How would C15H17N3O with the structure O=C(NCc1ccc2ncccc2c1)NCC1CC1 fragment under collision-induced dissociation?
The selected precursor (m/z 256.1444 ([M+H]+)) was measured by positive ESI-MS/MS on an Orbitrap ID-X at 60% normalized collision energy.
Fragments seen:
56.0128  35; 130.0650  56; 142.0651  57; 143.0728  1000; 157.0759  37; 159.0916  50; 185.0711  789
